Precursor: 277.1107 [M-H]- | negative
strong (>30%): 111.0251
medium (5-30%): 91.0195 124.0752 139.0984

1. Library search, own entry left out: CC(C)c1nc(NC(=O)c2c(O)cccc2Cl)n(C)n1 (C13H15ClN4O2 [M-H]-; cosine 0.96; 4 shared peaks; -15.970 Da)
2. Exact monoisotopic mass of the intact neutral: 278.1179
3. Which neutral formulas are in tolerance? C13H15FN4O2 (+0.3 ppm), C8H15F5N4O (+4.9 ppm), C7H17F3N4O4 (-8.0 ppm); 24 CHNOPSFCl formulas within 10 ppm
4. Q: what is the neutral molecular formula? C13H15FN4O2
5. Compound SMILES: CC(C)c1nc(NC(=O)c2c(O)cccc2F)n(C)n1
6. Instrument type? Bruker timsTOF Pro 2
7. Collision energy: 40 eV
8. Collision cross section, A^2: 167.0
